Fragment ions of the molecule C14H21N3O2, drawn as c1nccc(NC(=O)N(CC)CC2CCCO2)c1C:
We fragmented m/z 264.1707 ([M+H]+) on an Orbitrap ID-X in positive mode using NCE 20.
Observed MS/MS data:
110.0601 (2) <C6H8NO+>
128.1070 (3) <C7H14NO+>
130.1226 (100) <C7H16NO+>
135.0553 (68) <C7H7N2O+>
156.1020 (16) <C8H14NO2+>
264.1709 (50) <C14H22N3O2+>
